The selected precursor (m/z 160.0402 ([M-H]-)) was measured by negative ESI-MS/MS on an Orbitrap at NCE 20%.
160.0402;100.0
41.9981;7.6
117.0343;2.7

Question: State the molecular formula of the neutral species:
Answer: C9H7NO2
Question: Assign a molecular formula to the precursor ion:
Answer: C9H6NO2-
Question: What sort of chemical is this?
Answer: Organoheterocyclic compounds > Isoquinolines and derivatives
Question: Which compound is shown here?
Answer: 1,5-isoquinolinediol
Question: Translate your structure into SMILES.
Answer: O=c1[nH]ccc2c(O)cccc12
